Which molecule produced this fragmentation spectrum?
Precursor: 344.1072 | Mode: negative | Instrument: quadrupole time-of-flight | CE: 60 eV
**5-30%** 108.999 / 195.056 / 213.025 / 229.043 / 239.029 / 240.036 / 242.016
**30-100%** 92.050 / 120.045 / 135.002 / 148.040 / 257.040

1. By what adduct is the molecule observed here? [M-H]-
2. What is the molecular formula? C17H19N3O3S
3. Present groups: amide, thioether, benzene ring, pyridine
4. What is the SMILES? CCSc1ccc(C(=O)Nc2ccc(OCC(N)=O)cc2C)cn1
